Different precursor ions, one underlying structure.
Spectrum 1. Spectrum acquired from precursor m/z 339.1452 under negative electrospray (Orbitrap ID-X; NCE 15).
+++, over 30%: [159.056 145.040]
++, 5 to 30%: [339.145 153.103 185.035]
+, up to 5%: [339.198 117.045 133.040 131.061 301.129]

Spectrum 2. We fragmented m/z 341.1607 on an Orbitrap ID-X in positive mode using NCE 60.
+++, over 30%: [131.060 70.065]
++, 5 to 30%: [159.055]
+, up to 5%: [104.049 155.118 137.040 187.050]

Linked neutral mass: 340.1525 from 339.1452 as [M-H]-, 340.1534 from 341.1607 as [M+H]+
Chemical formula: C18H20N4O3
Which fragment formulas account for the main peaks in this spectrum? from the [M-H]- precursor, 185.035 C10H5N2O2-, 159.056 C9H7N2O-, 153.103 C8H13N2O-, 145.040 C8H5N2O-, 117.045 C7H5N2-
Canonical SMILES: O=C(NC1CC1)C1CCCN1C(=O)Cn1c(=O)cnc2ccccc21
